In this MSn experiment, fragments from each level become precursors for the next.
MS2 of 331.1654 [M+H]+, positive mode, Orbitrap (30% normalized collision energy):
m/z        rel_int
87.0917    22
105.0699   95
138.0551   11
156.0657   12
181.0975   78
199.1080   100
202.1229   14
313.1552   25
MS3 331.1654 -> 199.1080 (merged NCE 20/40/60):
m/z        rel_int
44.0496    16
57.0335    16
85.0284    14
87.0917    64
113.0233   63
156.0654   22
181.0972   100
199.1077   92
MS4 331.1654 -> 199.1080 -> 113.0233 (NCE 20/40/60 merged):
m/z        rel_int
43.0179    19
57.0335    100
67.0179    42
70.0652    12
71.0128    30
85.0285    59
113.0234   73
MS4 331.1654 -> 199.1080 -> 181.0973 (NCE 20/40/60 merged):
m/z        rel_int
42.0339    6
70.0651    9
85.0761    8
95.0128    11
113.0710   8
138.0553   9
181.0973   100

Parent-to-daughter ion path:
C18H23N2O4+ -(C9H8O)-> C9H15N2O3+ -(C4H10N2)-> C5H5O3+
C18H23N2O4+ -(C9H8O)-> C9H15N2O3+ -(H2O)-> C9H13N2O2+
Composition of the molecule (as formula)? C18H22N2O4. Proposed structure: Cc1ccc(CC(=O)N2CCN(C(=O)C3CC3C(=O)O)CC2)cc1.
